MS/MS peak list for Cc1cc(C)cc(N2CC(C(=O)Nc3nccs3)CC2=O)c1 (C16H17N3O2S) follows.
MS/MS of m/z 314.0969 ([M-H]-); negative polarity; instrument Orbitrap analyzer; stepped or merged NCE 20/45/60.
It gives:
41.998=0.073 [CNO-]
65.014=0.041
71.991=0.023
83.991=0.053 [C3H2NS-]
96.008=0.032 [C4H2NO2-]
97.994=0.024 [C3H2N2S-]
99.002=0.311 [C3H3N2S-]
123.019=0.116 [C5H3N2O2-]
148.027=0.032
153.012=0.055 [C6H5N2OS-]
174.092=0.103 [C11H12NO-]
179.999=0.027 [C7H4N2O2S-]
181.007=0.527 [C7H5N2O2S-]
202.086=0.103 [C12H12NO2-]
256.108=0.103
314.096=1.000 [C16H16N3O2S-]
